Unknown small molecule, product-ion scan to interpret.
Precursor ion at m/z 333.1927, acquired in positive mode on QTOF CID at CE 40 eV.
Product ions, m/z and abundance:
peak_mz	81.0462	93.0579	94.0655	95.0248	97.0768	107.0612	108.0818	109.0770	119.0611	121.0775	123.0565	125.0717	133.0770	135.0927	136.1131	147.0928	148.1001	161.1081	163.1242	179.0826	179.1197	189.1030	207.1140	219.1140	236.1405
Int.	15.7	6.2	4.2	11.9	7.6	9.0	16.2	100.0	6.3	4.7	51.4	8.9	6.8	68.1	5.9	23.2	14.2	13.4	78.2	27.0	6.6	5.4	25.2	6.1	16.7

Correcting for [M+H]+, the parent compound comes out at 333.1927 - 1.0073 = 332.1854 Da.
26 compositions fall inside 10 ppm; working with C17H24N4O3 (+1.8 ppm; RDBE 8).
Annotated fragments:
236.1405 C12H18N3O2+, loss of C5H7NO
207.1140 C11H15N2O2+, loss of C6H10N2O
179.0826 C9H11N2O2+, loss of C8H14N2O
163.1242 C10H15N2+, loss of C7H10N2O3
147.0928 C9H11N2+, loss of C8H14N2O3
135.0927 C8H11N2+, loss of C9H14N2O3
123.0565 C6H7N2O+, loss of C11H18N2O2
109.0770 C6H9N2+, loss of C11H16N2O3
108.0818 C7H10N+, loss of C10H15N3O3
Fragment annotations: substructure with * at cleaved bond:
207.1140 *C(=O)C1CCCOC1c1cnn(CC)c1
123.0565 *N1CC(=O)N(C2CC2)C1
109.0770 *C(*)c1cnn(CC)c1
Taken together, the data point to CCn1cc(C2OCCCC2C(=O)N2CC(=O)N(C3CC3)C2)cn1 (C17H24N4O3).
